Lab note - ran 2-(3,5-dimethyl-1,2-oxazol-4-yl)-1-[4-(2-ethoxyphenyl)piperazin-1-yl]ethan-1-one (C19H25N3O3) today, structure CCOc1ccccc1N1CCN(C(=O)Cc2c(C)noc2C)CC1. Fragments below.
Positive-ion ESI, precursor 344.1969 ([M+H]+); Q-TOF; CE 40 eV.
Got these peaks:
#mass/charge Relative
110.0610 54
118.0658 27
120.0455 16
122.0608 6
124.0763 7
134.0610 13
135.0684 26
136.0762 52
148.0769 8
150.0923 13
164.1079 100
166.0869 9
205.1347 13
207.1132 68
207.1497 76
301.1555 35
CCS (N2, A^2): 181.3
